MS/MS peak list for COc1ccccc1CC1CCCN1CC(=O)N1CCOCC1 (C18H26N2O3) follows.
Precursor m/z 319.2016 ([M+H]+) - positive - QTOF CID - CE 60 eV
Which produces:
TALL, > 30 %: 91.0546 [C7H7+],121.0653 [C8H9O+]
MEDIUM, 5–30 %: 93.0704 [C7H9+],100.0763 [C5H10NO+],105.0703 [C8H9+]
SHORT, ≤ 5 %: 70.0655 [C4H8N+],77.0392 [C6H5+],79.0550 [C6H7+],88.0757 [C4H10NO+],103.0547 [C8H7+],115.0550 [C9H7+],135.0808 [C9H11O+],145.0648 [C10H9O+],146.0725 [C10H10O+]
